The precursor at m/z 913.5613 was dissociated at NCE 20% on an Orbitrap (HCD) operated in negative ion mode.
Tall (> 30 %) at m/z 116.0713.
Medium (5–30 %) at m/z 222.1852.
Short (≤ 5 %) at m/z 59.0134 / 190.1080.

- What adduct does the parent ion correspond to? [M+HCOO]-
- So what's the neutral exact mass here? 868.5660
- Which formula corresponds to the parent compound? C46H80N2O13
- Annotate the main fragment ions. 190.1080 C8H16NO4-, 116.0713 C5H10NO2-, 59.0134 C2H3O2-
- Identify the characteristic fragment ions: 59.0134 = acetate or sugar cross-ring ion
- Enter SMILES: CCC1OC(=O)CC(O)C(C)C(OC2OC(C)C(O)C(N(C)C)C2O)C(CCN2CC(C)CC(C)C2)CC(C)C(=O)C=CC(C)=CC1COC1OC(C)C(O)C(OC)C1OC
- Substance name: Tilmicosin
